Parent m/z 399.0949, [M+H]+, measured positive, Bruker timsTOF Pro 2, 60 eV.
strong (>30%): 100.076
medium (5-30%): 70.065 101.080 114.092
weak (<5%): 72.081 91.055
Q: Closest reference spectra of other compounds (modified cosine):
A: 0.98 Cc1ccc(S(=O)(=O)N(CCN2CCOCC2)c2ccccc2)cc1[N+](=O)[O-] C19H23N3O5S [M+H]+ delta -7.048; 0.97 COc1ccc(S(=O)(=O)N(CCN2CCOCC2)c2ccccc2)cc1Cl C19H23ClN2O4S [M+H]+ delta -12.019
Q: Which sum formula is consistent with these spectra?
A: C18H20ClFN2O3S
Q: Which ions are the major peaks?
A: 114.092 C6H12NO+; 100.076 C5H10NO+; 70.065 C4H8N+
Q: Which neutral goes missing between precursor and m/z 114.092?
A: C12H9ClFNO2S
Q: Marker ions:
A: 100.076 = methylene-morpholinium
Q: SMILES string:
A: c1cccc(N(CCN2CCOCC2)S(=O)(=O)c2ccc(F)c(Cl)c2)c1
